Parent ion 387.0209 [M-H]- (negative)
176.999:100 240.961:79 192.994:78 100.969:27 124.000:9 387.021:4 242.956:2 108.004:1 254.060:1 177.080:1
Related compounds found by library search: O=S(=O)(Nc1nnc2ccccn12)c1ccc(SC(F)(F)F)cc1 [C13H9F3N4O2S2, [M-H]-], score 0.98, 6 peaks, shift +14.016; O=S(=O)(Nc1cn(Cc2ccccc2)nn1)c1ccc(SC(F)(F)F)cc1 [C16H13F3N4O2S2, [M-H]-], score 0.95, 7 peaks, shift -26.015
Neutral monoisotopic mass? 388.0276
What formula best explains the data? C14H11F3N4O2S2
Ring/double-bond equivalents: 10
Inferred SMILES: Cc1ccn2c(NS(=O)(=O)c3ccc(SC(F)(F)F)cc3)nnc2c1
Instrument: Bruker timsTOF Pro 2
Energy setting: 40 eV
CCS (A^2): 185.2
